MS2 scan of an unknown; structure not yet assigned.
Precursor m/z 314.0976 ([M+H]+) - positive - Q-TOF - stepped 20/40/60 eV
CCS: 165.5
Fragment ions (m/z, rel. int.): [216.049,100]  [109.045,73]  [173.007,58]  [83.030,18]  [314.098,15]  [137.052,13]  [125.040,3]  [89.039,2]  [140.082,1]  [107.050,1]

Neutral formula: C13H16FN3O3S. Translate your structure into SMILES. c1(S(=O)(=O)N(C)Cc2nc(CC)no2)cc(C)ccc1F.
